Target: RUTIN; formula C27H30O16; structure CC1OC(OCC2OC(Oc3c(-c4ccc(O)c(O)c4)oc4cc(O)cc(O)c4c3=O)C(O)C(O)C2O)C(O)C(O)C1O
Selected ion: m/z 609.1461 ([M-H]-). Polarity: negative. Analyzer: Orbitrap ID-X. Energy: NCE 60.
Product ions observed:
dominant, over 30%: 255.0290 [C14H7O5-] 271.0238 [C14H7O6-] 300.0264 [C15H8O7-]
intermediate, 5 to 30%: 151.0032 [C7H3O4-] 178.9980 243.0290 254.0209 [C14H6O5-] 301.0339 [C15H9O7-]
minor, up to 5%: 107.0134 [C6H3O2-] 109.0291 [C6H5O2-] 121.0290 [C7H5O2-] 163.0032 [C8H3O4-] 226.0265 227.0341 272.0313 [C14H8O6-] 283.0245 [C15H7O6-]
